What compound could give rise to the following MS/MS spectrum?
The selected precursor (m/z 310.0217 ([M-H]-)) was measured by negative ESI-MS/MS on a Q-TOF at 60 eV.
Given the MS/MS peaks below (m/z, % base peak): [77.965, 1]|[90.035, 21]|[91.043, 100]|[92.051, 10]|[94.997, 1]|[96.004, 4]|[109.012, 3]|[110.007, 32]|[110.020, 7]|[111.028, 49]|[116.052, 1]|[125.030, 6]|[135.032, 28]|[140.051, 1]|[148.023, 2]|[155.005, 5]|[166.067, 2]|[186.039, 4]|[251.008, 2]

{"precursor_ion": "C13H12NO4S2-", "fragments": "155.005 C6H5NO2S-; 111.028 C6H7S-; 110.020 C6H6S-; 110.007 C5H4NS-; 96.004 C5H4S-; 92.051 C6H6N-; 91.043 C6H5N-; 90.035 C6H4N-", "formula": "C13H13NO4S2", "rdbe": "8", "smiles": "CCc1ccc(S(=O)(=O)Nc2ccc(C(=O)O)cc2)s1"}
